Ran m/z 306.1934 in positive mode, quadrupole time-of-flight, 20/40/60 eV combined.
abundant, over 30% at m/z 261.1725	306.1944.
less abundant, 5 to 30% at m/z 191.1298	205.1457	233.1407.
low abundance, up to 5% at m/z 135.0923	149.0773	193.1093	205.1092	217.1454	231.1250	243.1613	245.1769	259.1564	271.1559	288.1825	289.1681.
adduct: [M+H]+
formula: C15H23N5O2
smiles: C1N(c2cc(N3CCCCC3)ncn2)CCCC1(O)C(N)=O
